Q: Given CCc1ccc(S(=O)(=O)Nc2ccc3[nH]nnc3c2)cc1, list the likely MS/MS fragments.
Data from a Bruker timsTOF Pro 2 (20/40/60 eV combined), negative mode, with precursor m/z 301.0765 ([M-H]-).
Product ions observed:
# 30-100%
301.0774, 272.0629, 169.0329
# 5-30%
105.0712
# 0-5%
208.1008
Ion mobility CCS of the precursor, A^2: 171.4
